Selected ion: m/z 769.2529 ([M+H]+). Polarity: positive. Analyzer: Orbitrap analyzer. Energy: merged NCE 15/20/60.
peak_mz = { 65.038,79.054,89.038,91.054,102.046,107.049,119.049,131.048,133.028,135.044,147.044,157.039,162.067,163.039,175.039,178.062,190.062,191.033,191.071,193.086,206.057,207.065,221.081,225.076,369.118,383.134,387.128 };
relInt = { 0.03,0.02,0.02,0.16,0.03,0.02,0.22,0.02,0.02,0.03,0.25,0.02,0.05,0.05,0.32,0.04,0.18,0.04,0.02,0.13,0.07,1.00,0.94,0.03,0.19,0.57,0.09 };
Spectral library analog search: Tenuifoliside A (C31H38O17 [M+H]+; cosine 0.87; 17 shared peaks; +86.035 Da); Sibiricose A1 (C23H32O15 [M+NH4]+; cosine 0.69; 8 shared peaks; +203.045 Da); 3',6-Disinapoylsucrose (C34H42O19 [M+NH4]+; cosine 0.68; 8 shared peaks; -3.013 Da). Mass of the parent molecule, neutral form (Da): 768.2477. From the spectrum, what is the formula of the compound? C35H44O19. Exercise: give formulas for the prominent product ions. 383.134 C18H23O9+; 221.081 C12H13O4+; 207.065 C11H11O4+. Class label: Cinnamic acids and derivatives. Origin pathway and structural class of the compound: Shikimates and Phenylpropanoids > Lignans. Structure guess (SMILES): c1(C=CC(=O)OCC2OC(OC3(CO)OC(CO)C(O)C3OC(=O)C=Cc3cc(OC)c(OC)c(OC)c3)C(O)C(O)C2O)cc(OC)c(O)c(OC)c1. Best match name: Tenuifoliside C. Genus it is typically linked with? Polygala.
